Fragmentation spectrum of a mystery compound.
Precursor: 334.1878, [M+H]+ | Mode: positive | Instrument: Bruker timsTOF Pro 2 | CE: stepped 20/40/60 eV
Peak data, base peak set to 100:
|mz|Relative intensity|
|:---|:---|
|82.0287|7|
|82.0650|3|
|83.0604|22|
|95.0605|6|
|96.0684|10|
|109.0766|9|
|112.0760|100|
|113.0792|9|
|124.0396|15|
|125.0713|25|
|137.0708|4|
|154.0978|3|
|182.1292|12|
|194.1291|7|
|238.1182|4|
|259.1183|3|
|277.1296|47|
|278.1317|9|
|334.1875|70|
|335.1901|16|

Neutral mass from [M+H]+: 334.1878 - 1.0073 = 333.1805 Da.
22 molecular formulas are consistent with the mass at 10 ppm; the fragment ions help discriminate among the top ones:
C16H23N5O3 +1.3 ppm, 89%
C11H24ClN9O +3.9 ppm, 89%
C10H24N9O2P +4.4 ppm, 89%
Result: C16H23N5O3 (+1.3 ppm, RDBE 8). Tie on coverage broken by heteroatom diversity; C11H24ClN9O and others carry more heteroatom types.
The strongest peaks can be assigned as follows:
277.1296 C13H17N4O3+, loss of C3H7N
125.0713 C6H9N2O+, loss of C10H15N3O2
124.0396 C6H6NO2+, loss of C10H18N4O
112.0760 C6H10NO+, loss of C10H14N4O2
83.0604 C4H7N2+, loss of C12H17N3O3
Putative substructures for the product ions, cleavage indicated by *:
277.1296 *OC(CNC(=O)c1c(C)noc1C)C(*)c1cncn1C
125.0713 *NCC1OCCN(C)C1*
124.0396 *C(=O)c1c(C)noc1C
112.0760 *CC1OCCN(C)C1*
This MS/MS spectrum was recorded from Cc1noc(C)c1C(=O)NCC1OCCN(C)C1c1cncn1C, which has the formula C16H23N5O3.
